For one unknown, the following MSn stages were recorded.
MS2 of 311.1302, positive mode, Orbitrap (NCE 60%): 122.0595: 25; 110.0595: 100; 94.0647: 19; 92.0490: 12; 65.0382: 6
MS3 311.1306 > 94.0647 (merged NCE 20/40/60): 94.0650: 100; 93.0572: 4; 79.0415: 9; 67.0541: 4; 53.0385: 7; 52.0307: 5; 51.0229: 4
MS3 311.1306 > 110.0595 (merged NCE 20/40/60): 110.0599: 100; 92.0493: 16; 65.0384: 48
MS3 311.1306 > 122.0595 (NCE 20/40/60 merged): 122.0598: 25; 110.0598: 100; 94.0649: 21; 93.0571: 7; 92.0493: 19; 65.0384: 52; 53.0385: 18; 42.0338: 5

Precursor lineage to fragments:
C17H16FN4O+ -(C11H8FN3O)-> C6H8N+
C17H16FN4O+ -(C11H8FN3)-> C6H8NO+
C17H16FN4O+ -(C10H8FN3)-> C7H8NO+
- Which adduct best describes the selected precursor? [M+H]+
- Best-fit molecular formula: C17H15FN4O
- Resolved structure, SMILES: COc1ncccc1CNc1ncnc(-c2ccccc2)c1F
